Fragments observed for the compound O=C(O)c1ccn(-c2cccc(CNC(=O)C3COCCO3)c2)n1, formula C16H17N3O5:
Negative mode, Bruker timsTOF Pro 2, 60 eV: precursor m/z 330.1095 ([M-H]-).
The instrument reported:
'92.050' '67'
'143.061' '100' = C9H7N2-
'145.074' '14' = C6H11NO3-
'168.058' '56' = C10H6N3-
'170.071' '71' = C10H8N3-
'172.088' '11' = C10H10N3-
